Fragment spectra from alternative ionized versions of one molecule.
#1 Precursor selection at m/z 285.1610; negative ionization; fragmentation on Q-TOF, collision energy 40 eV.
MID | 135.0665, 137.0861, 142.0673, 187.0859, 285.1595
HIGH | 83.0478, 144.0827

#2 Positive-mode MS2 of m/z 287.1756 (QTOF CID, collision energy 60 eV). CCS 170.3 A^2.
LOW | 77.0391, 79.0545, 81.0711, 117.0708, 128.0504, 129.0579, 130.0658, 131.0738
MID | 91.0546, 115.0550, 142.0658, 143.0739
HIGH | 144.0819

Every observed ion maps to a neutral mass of 286.1683 from 285.1610 as [M-H]-, 286.1683 from 287.1756 as [M+H]+.
formula: C17H22N2O2
fragments: from the [M-H]- precursor, 144.0827 C10H10N-; 142.0673 C10H8N-; 137.0861 C8H11NO-
smiles: Cc1cccc2[nH]cc(CC(=O)NCC3CCCC3O)c12
